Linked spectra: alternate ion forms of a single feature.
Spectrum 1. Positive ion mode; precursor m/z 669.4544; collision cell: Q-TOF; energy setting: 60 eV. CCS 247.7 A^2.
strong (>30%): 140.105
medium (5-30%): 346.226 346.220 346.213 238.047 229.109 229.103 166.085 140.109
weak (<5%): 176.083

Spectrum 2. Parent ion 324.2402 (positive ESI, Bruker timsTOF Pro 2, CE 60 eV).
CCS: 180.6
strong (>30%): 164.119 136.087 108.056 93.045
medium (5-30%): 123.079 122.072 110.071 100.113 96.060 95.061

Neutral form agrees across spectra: 323.2326 from 669.4544 as [2M+Na]+, 323.2329 from 324.2402 as [M+H]+.
Formula	C16H29N5O2
Fragments	from the [2M+Na]+ precursor, 229.109 C12H13N4O+; 176.083 C9H10N3O+; 166.085 C7H13NNaO2+; 140.109 C8H14NO+; 140.105 C6H15NNaO+
Smiles	C(C)(C)(O)CN(CC)C(=O)NC1CCCN(c2cnn(C)c2)C1
Name	3-ethyl-3-(2-hydroxy-2-methylpropyl)-1-[1-(1-methyl-1H-pyrazol-4-yl)piperidin-3-yl]urea
